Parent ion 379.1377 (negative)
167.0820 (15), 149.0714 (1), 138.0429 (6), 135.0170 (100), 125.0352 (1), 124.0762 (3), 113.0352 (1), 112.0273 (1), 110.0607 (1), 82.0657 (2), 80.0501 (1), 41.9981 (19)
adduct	[M-H]-
formula	C18H19F3N4O2
diagnostic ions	41.9981 = cyanate
groups	amide; benzene ring; pyrazole; trifluoromethyl
smiles	CNC(=O)C1(NC(=O)c2cccc(-n3nccc3C(F)(F)F)c2)CCCC1
instrument	Orbitrap ID-X
collision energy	NCE 60%
